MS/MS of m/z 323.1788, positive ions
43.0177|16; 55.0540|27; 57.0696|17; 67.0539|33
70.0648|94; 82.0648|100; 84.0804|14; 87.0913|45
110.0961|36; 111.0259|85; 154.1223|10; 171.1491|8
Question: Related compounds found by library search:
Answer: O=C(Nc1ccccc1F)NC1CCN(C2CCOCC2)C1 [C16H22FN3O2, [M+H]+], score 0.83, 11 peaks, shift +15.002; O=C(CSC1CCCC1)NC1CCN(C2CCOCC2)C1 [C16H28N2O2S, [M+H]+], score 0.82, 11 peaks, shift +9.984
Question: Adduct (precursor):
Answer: [M+H]+
Question: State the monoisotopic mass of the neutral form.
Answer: 322.1715
Question: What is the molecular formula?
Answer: C17H26N2O2S
Question: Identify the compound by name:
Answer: 3-(3-Methylthiophen-2-yl)-N-[1-(oxan-4-yl)pyrrolidin-3-yl]propanamide
Question: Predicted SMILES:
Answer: N(C(=O)CCc1sccc1C)C1CCN(C2CCOCC2)C1
Question: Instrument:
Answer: Orbitrap ID-X
Question: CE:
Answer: NCE 60%
